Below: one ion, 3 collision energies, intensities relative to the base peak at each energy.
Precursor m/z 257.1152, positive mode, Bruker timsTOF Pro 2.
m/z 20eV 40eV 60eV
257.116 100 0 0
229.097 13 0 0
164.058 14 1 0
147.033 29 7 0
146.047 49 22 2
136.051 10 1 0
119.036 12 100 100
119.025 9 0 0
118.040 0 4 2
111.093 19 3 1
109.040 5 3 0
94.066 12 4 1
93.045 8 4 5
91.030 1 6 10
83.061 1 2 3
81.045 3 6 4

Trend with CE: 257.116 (C12H13N6O+) dominant early, 119.036 (C5H3N4+) dominant late.
Q: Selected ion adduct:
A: [M+H]+
Q: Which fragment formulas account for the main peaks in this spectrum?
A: 229.097 C11H11N5O+, 164.058 C6H6N5O+, 147.033 C6H3N4O+, 146.047 C6H4N5+, 119.036 C5H3N4+, 111.093 C6H11N2+, 94.066 C6H8N+
Q: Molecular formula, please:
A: C12H12N6O
Q: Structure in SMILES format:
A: N#CC1CCC(NC(=O)c2ccc3[nH]nnc3n2)C1
